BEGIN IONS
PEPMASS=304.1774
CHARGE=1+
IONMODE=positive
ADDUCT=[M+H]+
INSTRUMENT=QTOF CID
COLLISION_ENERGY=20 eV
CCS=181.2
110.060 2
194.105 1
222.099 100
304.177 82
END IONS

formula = C15H21N5O2
smiles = N#CC1(C(=O)Nc2ncn(C3CCCCC3)n2)CCOCC1
name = 4-cyano-N-(1-cyclohexyl-1H-1,2,4-triazol-3-yl)oxane-4-carboxamide
